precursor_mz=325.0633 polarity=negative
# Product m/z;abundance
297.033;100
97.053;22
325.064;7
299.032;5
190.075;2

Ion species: [M-H]-. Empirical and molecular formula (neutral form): C14H16Cl2N4O. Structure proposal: CCn1cnnc1CNC(=O)CCc1cccc(Cl)c1Cl. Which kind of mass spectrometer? Bruker timsTOF Pro 2. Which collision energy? 20 eV. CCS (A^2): 172.8.
